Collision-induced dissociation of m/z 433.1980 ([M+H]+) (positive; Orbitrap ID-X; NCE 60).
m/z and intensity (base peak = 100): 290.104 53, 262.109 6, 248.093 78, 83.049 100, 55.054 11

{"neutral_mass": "432.1910", "fragments": "290.104 C16H12N5O+; 262.109 C15H12N5+; 248.093 C14H10N5+; 83.049 C5H7O+; 55.054 C4H7+", "formula": "C23H24N6O3", "smiles": "O=C(CCc1nnc2c3cc(-c4ccccc4)nn3ccn12)N1CCC2(CC1)OCCO2"}
